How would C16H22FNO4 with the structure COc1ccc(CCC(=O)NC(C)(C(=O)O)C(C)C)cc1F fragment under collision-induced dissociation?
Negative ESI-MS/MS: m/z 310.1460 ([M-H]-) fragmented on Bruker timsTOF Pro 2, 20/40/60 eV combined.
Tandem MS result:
130.0877,85.7 C6H12NO2-
137.0410,44.3 C8H6FO-
251.1328,3.5 C14H18FNO2-
266.1563,35.1 C15H21FNO2-
310.1462,100.0 C16H21FNO4-
Collision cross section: 175.4
